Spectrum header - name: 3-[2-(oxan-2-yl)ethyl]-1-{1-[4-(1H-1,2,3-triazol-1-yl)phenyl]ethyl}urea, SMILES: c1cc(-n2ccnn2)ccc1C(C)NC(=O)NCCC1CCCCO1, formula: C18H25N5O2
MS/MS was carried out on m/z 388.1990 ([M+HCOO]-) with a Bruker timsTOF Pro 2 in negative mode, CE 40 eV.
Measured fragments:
# ProductMz	RelativeIntensity	annotation
116.0513	1.00	C8H6N-
144.0566	0.87	C8H6N3-
159.0904	0.27
187.1018	0.18
130.0643	0.16	C9H8N-
213.0822	0.14
CCS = 196.7
